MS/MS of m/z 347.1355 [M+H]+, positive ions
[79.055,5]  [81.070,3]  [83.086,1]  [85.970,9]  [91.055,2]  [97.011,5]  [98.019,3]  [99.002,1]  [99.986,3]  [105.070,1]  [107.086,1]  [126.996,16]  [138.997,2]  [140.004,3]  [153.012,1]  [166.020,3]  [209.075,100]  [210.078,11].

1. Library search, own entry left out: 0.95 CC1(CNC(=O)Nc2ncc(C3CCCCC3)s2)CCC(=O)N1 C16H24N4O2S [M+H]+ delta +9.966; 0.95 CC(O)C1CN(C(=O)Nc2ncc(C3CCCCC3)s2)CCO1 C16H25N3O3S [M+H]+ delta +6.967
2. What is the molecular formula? C14H20F2N4O2S
3. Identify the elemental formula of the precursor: C14H21F2N4O2S+
4. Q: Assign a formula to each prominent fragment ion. 209.075 C10H13N2OS+, 126.996 C4H3N2OS+
5. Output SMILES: N(CC(F)F)C(=O)CNC(=O)Nc1ncc(C2CCCCC2)s1
6. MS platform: Bruker timsTOF Pro 2
7. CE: 60 eV
8. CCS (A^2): 260.1
